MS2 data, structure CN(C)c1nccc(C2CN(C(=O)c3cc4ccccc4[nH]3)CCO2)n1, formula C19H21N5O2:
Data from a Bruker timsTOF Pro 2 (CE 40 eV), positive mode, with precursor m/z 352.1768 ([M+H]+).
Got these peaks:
strong (>30%): 144.0449 [C9H6NO+] 166.0980 [C8H12N3O+] 187.0870 [C11H11N2O+]
medium (5-30%): 116.0498 [C8H6N+] 138.1029 [C7H12N3+] 209.1400 [C10H17N4O+]
